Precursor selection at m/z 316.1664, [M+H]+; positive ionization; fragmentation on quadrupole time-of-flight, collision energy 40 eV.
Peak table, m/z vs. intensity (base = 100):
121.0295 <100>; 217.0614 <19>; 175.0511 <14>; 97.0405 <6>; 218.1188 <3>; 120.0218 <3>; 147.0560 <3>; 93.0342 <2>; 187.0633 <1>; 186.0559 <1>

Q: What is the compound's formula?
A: C17H21N3O3
Q: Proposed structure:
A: Cc1nc(COc2ccccc2C(=O)N2CCC(C)CC2)no1
